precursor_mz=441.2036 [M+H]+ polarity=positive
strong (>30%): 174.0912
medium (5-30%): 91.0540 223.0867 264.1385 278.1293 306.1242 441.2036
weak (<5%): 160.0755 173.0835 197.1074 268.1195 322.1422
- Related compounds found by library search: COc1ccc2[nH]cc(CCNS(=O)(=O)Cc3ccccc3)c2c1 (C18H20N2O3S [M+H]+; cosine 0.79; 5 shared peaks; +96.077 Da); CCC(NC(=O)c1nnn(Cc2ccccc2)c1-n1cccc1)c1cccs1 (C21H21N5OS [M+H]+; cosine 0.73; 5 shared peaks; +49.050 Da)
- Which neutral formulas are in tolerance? C25H24N6O2 (+0.6 ppm), C18H30F2N2O8 (-1.6 ppm), C22H25FN6O3 (-2.0 ppm), C24H28F4O3 (-2.6 ppm); 80 CHNOPSFCl formulas within 5 ppm
- Formula: C25H24N6O2
- Precursor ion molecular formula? C25H25N6O2+
- Assign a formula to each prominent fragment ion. 268.1195 C14H14N5O+; 174.0912 C11H12NO+; 91.0540 C7H7+
- Notes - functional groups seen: amide; methoxy; benzene ring; indole
- Candidate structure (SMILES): COc1ccc2[nH]cc(CCNC(=O)c3nnn(Cc4ccccc4)c3-n3cccc3)c2c1
- Instrument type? Orbitrap ID-X
- CE: NCE 20%
